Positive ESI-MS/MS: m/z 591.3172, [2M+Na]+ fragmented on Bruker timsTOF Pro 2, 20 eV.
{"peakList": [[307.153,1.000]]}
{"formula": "C16H20N4O", "fragments": "307.153 C16H20N4NaO+"}
